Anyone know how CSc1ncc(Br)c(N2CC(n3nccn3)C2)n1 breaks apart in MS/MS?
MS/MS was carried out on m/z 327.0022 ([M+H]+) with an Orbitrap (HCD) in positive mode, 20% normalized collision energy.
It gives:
m/z  norm. int.
231.9543  3
243.9541  6
257.9696  16
327.0023  100
